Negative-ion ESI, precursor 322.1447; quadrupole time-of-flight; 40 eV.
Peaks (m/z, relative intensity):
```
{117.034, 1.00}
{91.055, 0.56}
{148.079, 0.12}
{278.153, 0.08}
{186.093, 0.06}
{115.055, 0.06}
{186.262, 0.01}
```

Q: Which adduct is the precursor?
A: [M-H]-
Q: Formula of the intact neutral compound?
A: C20H21NO3
Q: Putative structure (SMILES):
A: O=C(O)c1cccc(CC(=O)N2CCC(Cc3ccccc3)C2)c1
